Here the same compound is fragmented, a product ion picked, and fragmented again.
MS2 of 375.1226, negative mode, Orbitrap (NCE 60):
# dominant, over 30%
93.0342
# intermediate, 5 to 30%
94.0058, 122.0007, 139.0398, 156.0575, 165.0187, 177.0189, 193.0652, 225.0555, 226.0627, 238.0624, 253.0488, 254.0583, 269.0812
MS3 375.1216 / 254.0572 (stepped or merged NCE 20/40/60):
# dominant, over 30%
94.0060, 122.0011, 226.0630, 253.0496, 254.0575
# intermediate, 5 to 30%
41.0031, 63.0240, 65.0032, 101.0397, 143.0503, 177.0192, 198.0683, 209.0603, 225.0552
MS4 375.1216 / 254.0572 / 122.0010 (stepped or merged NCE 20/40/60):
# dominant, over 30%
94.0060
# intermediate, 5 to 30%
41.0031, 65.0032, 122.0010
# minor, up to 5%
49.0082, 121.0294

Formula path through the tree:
C23H19O5-, minus C8H9O gives C15H10O4-
{"adduct": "[M-H]-", "formula": "C23H20O5", "class": "Diarylheptanoids / Linear diarylheptanoids", "smiles": "c1(OC)cc(O)c(Cc2ccccc2O)c(O)c1C(=O)C=Cc1ccccc1"}
